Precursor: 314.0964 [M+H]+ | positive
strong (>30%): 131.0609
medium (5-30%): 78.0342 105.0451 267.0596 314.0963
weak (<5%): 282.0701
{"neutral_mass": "313.0885", "formula": "C16H15N3O2S", "precursor_ion": "C16H16N3O2S+", "fragments": "282.0701 C15H12N3OS+; 267.0596 C15H11N2OS+; 131.0609 C8H7N2+", "smiles": "CONC(=O)c1ccccc1SCc1cn2ccccc2n1", "instrument": "Bruker timsTOF Pro 2", "collision_energy": "20/40/60 eV combined", "ccs": "167.7"}
